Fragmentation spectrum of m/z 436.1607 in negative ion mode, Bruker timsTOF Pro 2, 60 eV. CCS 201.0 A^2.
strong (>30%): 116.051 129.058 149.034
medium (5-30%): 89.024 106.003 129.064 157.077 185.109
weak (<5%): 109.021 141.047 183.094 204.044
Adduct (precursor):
[M+HCOO]-
Formulas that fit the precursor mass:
C19H20F3N5O (+1.3 ppm), C21H26FNO3S (+1.9 ppm), C15H22N9O2P (-2.3 ppm), C16H29N3O4S2 (+6.5 ppm), C15H27Cl2N7O (-7.5 ppm); 97 CHNOPSFCl formulas within 10 ppm
Elemental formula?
C19H20F3N5O
Calculated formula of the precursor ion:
C20H21F3N5O3-
Moieties:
urea, benzene ring, indole, pyrazole, trifluoromethyl
Assigned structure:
Cn1cc(CNC(=O)N2CCCn3c(cc4ccccc43)C2)c(C(F)(F)F)n1
